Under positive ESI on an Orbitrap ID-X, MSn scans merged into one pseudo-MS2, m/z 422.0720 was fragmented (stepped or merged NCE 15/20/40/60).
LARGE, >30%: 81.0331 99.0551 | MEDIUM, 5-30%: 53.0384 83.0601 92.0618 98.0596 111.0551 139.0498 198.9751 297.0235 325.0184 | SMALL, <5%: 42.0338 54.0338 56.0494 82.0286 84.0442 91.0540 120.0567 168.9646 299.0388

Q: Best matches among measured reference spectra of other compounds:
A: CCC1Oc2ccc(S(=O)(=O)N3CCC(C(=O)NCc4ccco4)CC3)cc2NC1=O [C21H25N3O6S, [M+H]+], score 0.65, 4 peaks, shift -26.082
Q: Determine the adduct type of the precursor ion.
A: [M+H]+
Q: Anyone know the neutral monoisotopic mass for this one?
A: 421.0637
Q: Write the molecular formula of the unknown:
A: C18H20BrN3O4
Q: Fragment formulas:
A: 325.0184 C13H14BrN2O3+; 111.0551 C5H7N2O+; 99.0551 C4H7N2O+; 98.0596 C5H8NO+; 92.0618 C7H8+; 83.0601 C4H7N2+; 81.0331 C5H5O+; 53.0384 C4H5+
Q: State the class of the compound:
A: Phenol ethers
Q: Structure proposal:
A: CC(CC(=O)NCc1ccco1)=NNC(=O)COc1ccc(C)cc1Br
